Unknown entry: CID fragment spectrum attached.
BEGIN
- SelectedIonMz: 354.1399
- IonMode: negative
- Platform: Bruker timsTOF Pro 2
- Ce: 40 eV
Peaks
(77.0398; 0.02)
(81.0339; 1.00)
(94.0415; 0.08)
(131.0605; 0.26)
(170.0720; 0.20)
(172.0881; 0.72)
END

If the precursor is [M-H]-, then M = 354.1399 + 1.0073 = 355.1472 Da.
Taking C18H21N5OS from the 56 candidates at 10 ppm (+1.4 ppm error, RDBE 11).
Taking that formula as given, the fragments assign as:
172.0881 C10H10N3-, loss of C8H10N2OS
170.0720 C10H8N3-, loss of C8H12N2OS
94.0415 C4H4N3-, loss of C14H16N2OS
81.0339 C5H5O-, loss of C13H15N5S
Candidate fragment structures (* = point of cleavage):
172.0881 *Nc1ccnn1Cc1ccccc1
170.0720 *Nc1ccnn1Cc1ccccc1
94.0415 *Cn1nccc1N*
It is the C18H21N5OS compound drawn as c1cccc(Cn2nccc2NC(=O)NC(C)(CC)c2nccs2)c1.
